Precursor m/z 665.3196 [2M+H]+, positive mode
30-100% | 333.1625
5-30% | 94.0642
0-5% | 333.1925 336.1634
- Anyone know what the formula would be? C18H24N2O2S
- Which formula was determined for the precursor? C36H49N4O4S2+
- Functional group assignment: sulfone, secondary amine, benzene ring, pyridine
- Elucidated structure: CC(C)(C)c1ccc(S(=O)(=O)CCNCc2cccnc2)cc1
- What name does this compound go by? [2-(4-tert-butylbenzenesulfonyl)ethyl][(pyridin-3-yl)methyl]amine
- Instrument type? Bruker timsTOF Pro 2
- Collision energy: 40 eV
- Collision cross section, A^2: 271.1
